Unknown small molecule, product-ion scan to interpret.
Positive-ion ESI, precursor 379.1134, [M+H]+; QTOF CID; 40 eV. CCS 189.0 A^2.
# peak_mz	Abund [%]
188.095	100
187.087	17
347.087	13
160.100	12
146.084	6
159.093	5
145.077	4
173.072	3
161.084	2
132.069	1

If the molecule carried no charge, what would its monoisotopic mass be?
378.1050
Precursor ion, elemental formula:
C18H20FN2O4S+
Propose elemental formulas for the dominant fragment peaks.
347.087 C17H16FN2O3S+; 188.095 C11H12N2O+; 146.084 C9H10N2+
Propose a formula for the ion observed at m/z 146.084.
C9H10N2+
Neutral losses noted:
CH4O (methanol) to 347.087
Formula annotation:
C18H19FN2O4S
DBE:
10
Predicted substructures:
lactam; methoxy; aniline nitrogen; sulfonamide; benzene ring; aryl fluoride
Suggested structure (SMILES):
COCCN1C(=O)CCc2cc(NS(=O)(=O)c3ccccc3F)ccc21
Compound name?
2-fluoro-N-[1-(2-methoxyethyl)-2-oxo-1,2,3,4-tetrahydroquinolin-6-yl]benzene-1-sulfonamide
